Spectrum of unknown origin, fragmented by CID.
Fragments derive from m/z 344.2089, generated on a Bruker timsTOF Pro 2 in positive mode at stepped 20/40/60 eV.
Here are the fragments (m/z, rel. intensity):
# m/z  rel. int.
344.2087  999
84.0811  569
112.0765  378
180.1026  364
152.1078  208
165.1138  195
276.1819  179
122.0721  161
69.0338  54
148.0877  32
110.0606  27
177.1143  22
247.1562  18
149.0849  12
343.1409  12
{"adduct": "[M+H]+", "formula": "C18H25N5O2", "smiles": "O=C(C1CCCN(C(=O)C2CC2)C1)N1CCN(c2ncccn2)CC1"}
